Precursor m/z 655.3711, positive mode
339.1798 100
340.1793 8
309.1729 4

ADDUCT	[2M+Na]+
FORMULA	C17H24N4O2
RDBE	8
INSTRUMENT	Bruker timsTOF Pro 2
COLLISION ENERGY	20/40/60 eV combined
CCS	266.0
